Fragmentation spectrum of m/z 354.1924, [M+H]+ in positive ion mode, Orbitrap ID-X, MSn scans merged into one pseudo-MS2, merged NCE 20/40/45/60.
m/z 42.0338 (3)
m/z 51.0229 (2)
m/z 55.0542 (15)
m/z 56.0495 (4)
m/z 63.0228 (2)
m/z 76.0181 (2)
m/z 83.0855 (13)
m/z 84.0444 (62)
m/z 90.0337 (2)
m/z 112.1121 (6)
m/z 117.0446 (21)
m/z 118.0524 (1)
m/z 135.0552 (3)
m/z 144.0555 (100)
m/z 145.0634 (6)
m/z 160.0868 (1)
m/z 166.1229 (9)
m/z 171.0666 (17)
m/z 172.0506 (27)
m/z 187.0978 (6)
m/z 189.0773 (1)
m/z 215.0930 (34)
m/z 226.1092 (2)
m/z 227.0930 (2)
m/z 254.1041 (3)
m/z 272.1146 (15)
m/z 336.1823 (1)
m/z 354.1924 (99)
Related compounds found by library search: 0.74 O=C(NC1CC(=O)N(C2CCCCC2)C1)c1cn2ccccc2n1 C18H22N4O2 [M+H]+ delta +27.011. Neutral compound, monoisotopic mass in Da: 353.1852. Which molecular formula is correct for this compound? C19H23N5O2. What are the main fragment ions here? 272.1146 C13H14N5O2+, 215.0930 C11H11N4O+, 172.0506 C9H6N3O+, 171.0666 C9H7N4+, 144.0555 C8H6N3+, 117.0446 C7H5N2+, 84.0444 C4H6NO+, 55.0542 C4H7+. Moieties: amide; lactam; pyridine; imidazole. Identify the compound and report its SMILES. O=C(NC1CCN(C2CCCCC2)C1=O)c1ccnc(-c2ncc[nH]2)c1.
